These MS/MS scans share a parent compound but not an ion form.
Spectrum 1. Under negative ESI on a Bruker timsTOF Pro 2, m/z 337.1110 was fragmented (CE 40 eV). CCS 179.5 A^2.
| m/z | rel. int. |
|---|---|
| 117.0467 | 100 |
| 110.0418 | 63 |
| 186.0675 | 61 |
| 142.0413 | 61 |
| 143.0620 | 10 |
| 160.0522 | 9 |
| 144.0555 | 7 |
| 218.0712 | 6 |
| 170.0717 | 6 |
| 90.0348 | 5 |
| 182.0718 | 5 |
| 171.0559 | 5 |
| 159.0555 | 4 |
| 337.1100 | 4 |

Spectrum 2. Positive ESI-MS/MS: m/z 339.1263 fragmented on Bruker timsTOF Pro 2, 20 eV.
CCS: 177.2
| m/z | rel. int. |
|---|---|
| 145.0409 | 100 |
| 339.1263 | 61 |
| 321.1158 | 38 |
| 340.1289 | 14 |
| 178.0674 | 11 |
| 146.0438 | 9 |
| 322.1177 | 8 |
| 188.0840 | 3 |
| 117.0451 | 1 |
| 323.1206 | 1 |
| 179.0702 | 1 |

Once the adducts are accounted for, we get 338.1183 from 337.1110 as [M-H]-; 338.1190 from 339.1263 as [M+H]+.
Formula	C18H15FN4O2
Fragments	from the [M-H]- precursor, 186.0675 C10H8N3O-, 160.0522 C8H6N3O-, 143.0620 C9H7N2-, 142.0413 C8H4N3-, 110.0418 C6H5FN-
Smiles	O=C(NC1CCN(c2ccccc2F)C1=O)c1cccc2cn[nH]c12
Name	N-[1-(2-fluorophenyl)-2-oxopyrrolidin-3-yl]-1H-indazole-7-carboxamide
